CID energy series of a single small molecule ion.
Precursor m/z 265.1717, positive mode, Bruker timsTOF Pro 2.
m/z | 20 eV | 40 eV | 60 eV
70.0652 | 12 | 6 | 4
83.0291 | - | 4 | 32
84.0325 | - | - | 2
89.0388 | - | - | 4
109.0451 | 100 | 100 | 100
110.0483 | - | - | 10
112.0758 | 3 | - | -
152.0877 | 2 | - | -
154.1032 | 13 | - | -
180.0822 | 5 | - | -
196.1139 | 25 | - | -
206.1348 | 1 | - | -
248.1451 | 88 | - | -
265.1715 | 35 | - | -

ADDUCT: [M+H]+
FRAGMENTS: 248.1451 C15H19FNO+; 196.1139 C11H15FNO+; 154.1032 C9H13FN+; 109.0451 C7H6F+; 70.0652 C4H8N+
FORMULA: C15H21FN2O
SMILES: CCN(Cc1cccc(F)c1)C(=O)CC1(N)CCC1
